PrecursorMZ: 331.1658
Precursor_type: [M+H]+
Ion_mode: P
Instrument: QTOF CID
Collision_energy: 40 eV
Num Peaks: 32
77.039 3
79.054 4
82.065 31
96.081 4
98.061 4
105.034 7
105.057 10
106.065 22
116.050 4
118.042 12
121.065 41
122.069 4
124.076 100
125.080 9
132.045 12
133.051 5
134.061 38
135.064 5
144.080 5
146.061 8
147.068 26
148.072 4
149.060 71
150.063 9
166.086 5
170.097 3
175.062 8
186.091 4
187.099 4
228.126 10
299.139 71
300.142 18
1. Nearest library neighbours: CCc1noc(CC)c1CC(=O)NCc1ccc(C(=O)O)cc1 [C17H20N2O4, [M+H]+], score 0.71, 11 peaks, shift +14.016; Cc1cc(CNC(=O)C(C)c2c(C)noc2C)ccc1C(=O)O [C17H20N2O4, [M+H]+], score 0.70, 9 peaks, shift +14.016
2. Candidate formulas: C18H22N2O4 (+1.7 ppm), C16H24F2N2OS (+2.4 ppm), C10H26N4O6S (+3.7 ppm), C13H22F4N2O3 (+5.7 ppm), C14H18N8O2 (+9.8 ppm); 48 CHNOPSFCl formulas within 10 ppm
3. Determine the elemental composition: C18H22N2O4
4. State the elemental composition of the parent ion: C18H23N2O4+
5. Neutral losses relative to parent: CH4O (methanol) to 299.139
6. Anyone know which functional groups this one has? ester; amide; methoxy; benzene ring
7. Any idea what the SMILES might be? COC(=O)c1ccc(CNC(=O)CC(C)c2c(C)noc2C)cc1
